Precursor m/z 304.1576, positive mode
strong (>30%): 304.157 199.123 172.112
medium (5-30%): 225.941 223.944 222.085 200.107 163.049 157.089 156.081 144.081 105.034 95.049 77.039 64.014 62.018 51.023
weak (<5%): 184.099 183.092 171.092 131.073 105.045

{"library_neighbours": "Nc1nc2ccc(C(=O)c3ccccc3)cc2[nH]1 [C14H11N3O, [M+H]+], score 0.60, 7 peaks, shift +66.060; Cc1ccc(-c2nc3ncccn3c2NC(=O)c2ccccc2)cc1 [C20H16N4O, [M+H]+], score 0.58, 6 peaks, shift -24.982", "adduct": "[M]+", "formula": "C20H20N2O", "fragments": "199.123 C13H15N2+, 172.112 C12H14N+, 157.089 C11H11N+", "smiles": "Cc1c(C)n2c3c(cc(NC(=O)c4ccccc4)cc13)CCC2", "instrument": "Orbitrap ID-X, MSn scans merged into one pseudo-MS2", "collision_energy": "stepped or merged NCE 20/40/45/60"}
